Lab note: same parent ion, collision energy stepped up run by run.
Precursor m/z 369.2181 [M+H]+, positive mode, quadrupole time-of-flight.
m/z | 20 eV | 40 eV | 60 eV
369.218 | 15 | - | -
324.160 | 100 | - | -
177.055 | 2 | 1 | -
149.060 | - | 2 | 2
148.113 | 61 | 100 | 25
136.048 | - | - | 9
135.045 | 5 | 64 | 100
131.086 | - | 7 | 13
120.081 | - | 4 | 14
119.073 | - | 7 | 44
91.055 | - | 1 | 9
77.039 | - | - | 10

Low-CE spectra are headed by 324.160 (C20H22NO3+); high-CE spectra are headed by 135.045 (C8H7O2+).
{"formula": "C22H28N2O3", "name": "3-(1,3-dioxaindan-5-yl)-N-[2-(dimethylamino)-2-(4-ethylphenyl)ethyl]propanamide", "smiles": "CCc1ccc(C(CNC(=O)CCc2ccc3c(c2)OCO3)N(C)C)cc1"}
